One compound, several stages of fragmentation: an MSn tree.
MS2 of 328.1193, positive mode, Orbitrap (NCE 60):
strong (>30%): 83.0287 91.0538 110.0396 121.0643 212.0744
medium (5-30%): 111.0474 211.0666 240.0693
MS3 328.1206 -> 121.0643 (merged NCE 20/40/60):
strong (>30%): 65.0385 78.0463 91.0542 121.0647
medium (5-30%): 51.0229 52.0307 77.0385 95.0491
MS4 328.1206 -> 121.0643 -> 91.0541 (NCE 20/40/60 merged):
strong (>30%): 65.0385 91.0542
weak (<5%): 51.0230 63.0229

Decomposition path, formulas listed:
C16H15FN5O2+ -(C8H6FN5O)-> C8H9O+ -(CH2O)-> C7H7+
Adduct: [M+H]+
Formula: C16H14FN5O2
Smiles: C(=O)(NCc1cccc(OC)c1)c1nnn(-c2ccc(F)cc2)n1
